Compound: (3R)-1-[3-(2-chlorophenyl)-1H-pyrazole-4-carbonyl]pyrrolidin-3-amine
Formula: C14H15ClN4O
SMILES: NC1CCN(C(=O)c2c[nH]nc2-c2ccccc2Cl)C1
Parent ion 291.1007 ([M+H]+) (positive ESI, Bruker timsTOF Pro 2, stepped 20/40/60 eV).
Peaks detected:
**abundant (>30%)** 205.018
**less abundant (5-30%)** 87.092	111.000	123.000	150.011	178.006	291.102
**low abundance (<5%)** 149.016
